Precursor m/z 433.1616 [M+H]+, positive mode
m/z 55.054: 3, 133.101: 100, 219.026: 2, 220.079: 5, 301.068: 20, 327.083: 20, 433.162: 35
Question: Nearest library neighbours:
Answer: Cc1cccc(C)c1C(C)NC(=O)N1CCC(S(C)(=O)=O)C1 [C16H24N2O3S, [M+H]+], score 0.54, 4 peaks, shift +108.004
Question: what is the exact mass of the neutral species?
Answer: 432.1541
Question: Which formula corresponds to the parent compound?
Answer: C22H28N2O3S2
Question: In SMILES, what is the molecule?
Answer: CCc1ccc(C(C)NS(=O)(=O)c2cc3c(s2)CCN(C(=O)C2CCC2)C3)cc1
Question: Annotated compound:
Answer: 5-CYCLOBUTANECARBONYL-N-[1-(4-ETHYLPHENYL)ETHYL]-4H,5H,6H,7H-THIENO[3,2-C]PYRIDINE-2-SULFONAMIDE
Question: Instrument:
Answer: Orbitrap ID-X
Question: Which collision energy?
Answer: 20% (normalized)
